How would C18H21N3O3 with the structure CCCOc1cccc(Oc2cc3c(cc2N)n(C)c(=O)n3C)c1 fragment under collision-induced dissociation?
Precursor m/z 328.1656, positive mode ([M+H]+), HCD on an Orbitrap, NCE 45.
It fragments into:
Big peaks (30-100%): 177.0897 [C9H11N3O+]
Mid-size peaks (5-30%): 328.1654 [C18H22N3O3+], 286.1187 [C15H16N3O3+], 285.1111 [C15H15N3O3+]
Small peaks (0-5%): 313.1423 [C17H19N3O3+], 284.1035 [C15H14N3O3+], 271.0952 [C14H13N3O3+], 162.0662 [C8H8N3O+]
